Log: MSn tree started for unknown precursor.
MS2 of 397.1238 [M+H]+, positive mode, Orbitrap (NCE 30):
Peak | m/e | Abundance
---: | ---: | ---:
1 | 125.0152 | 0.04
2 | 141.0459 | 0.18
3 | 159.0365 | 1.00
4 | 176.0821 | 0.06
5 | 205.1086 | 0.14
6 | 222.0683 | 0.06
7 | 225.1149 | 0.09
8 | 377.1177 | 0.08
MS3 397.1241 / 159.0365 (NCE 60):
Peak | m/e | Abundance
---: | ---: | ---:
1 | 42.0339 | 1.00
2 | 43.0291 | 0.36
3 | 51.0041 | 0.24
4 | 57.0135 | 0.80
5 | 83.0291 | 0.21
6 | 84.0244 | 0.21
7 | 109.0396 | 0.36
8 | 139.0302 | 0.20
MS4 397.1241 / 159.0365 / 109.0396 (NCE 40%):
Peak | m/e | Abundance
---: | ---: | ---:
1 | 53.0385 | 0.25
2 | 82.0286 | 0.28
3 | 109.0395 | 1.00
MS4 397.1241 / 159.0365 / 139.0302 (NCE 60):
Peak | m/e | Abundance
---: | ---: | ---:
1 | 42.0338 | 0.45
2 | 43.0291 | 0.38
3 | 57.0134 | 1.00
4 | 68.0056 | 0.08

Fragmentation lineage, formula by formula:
C18H20ClF2N4O2+, minus C12H15ClN2O gives C6H5F2N2O+, minus CF2 gives C5H5N2O+
C18H20ClF2N4O2+, minus C12H15ClN2O gives C6H5F2N2O+, minus FH gives C6H4FN2O+
formula	C18H19ClF2N4O2
smiles	C(=O)(c1cn(C)nc1C(F)F)N1CCN(C(=O)Cc2ccc(Cl)cc2)CC1
